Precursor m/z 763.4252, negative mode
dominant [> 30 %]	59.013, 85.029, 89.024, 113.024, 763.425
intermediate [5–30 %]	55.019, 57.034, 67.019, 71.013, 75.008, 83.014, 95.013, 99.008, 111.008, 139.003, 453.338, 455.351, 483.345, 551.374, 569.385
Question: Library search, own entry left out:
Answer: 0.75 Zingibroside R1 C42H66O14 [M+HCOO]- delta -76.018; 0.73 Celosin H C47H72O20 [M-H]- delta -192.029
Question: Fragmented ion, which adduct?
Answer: [M-H]-
Question: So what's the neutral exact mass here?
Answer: 764.4347
Question: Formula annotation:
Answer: C41H64O13
Question: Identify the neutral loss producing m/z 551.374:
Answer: C6H12O8
Question: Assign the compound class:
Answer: Prenol lipids / Terpene glycosides
Question: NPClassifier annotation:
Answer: Terpenoids > Triterpenoids
Question: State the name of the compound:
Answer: Momordin Ic
Question: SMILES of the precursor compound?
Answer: CC1(C)CCC2(C(=O)O)CCC3(C)C(=CCC4C5(C)CCC(OC6OC(C(=O)O)C(O)C(OC7OCC(O)C(O)C7O)C6O)C(C)(C)C5CCC43C)C2C1
Question: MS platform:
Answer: Orbitrap ID-X, MSn scans merged into one pseudo-MS2
Question: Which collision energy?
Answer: NCE 20/40/45/60 merged
